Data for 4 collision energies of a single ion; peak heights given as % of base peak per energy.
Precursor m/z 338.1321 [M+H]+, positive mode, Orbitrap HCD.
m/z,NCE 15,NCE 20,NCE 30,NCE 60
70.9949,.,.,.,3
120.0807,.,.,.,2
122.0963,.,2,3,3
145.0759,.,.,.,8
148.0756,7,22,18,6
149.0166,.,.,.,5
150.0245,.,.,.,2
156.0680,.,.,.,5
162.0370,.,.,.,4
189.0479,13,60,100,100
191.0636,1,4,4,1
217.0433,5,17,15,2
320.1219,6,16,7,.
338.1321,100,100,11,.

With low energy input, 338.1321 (C19H20N3OS+) is the prominent product ion; with high energy input, 189.0479 (C10H9N2S+) is.
FORMULA	C19H19N3OS
SMILES	Cc1cccc(NC(=O)Cc2csc(Nc3ccccc3)n2)c1C
